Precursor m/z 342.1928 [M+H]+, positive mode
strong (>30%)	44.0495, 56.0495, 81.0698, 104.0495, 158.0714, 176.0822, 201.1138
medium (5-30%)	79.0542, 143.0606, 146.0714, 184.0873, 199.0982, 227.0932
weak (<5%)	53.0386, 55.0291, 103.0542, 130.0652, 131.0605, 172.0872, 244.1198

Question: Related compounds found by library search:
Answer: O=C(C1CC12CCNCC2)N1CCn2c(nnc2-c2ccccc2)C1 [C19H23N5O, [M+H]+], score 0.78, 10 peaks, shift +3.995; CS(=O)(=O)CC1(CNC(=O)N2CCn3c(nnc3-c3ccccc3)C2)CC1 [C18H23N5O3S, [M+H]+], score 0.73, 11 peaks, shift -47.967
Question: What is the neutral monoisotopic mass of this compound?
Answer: 341.1852
Question: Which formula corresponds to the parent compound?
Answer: C18H23N5O2
Question: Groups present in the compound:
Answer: alcohol, urea, benzene ring
Question: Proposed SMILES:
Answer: O=C(NC1CCC(O)CC1)N1CCn2c(nnc2-c2ccccc2)C1
Question: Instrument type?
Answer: Orbitrap ID-X
Question: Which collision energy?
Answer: 60% (normalized)
